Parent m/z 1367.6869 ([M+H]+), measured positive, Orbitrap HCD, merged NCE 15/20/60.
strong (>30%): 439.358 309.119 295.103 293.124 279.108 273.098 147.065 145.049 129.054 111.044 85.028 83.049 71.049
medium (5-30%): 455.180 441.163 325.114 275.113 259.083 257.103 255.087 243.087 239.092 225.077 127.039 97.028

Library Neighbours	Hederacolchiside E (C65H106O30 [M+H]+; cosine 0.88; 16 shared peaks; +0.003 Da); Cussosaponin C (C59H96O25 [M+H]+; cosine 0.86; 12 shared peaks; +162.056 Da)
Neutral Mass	1366.6769
Formula	C65H106O30
Fragments	309.119 C12H21O9+, 293.124 C12H21O8+, 279.108 C11H19O8+, 273.098 C12H17O7+, 147.065 C6H11O4+, 129.054 C6H9O3+, 111.044 C6H7O2+, 85.028 C4H5O2+
Class	Lipids and lipid-like molecules / Prenol lipids
Groups	ester, alcohol, glycoside
Smiles	CC1OC(OC2C(CO)OC(OCC3OC(OC(=O)C45CCC(C)(C)CC4C4=CCC6C7(C)CCC(OC8OCC(O)C(O)C8OC8OC(CO)C(O)C(O)C8OC8OC(C)C(O)C(O)C8O)C(C)(C)C7CCC6(C)C4(C)CC5)C(O)C(O)C3O)C(O)C2O)C(O)C(O)C1O
Name	Raddeanoside R8
